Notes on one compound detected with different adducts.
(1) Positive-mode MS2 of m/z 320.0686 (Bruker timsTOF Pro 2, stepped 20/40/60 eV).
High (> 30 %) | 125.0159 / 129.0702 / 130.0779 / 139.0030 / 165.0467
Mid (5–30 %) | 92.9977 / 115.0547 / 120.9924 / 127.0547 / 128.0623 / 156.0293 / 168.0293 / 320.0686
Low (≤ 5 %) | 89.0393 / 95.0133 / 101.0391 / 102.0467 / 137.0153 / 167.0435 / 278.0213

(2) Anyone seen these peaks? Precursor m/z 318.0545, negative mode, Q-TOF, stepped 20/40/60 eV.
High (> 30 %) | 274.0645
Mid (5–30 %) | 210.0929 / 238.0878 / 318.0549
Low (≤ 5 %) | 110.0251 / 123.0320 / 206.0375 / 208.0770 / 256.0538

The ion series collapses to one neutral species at 319.0613 from 320.0686 as [M+H]+, 319.0618 from 318.0545 as [M-H]-.
Formula: C16H14ClNO4
Fragments: from the [M-H]- precursor, 274.0645 C15H13ClNO2-; 238.0878 C15H12NO2-; 210.0929 C14H12NO-; 110.0251 C5H4NO2-
Smiles: O=C(O)c1coc(C(=O)NCC2(c3ccccc3Cl)CC2)c1
